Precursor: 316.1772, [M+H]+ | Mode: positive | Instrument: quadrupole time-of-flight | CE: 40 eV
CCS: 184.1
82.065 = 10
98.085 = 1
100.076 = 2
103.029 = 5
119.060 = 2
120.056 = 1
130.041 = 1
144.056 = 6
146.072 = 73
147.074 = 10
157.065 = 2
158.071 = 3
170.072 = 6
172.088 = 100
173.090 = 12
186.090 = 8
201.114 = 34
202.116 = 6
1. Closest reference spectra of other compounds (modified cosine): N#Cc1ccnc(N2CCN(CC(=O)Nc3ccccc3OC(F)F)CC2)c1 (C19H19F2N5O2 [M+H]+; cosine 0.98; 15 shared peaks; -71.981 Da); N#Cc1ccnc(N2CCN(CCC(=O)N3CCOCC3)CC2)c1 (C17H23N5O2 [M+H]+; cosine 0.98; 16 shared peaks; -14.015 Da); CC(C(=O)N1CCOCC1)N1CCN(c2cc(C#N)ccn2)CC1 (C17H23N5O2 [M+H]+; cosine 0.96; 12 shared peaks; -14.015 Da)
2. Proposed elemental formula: C16H21N5O2
3. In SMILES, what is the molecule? C1CN(CC(=O)N2CCOCC2)CCN1c1cc(C#N)ccn1
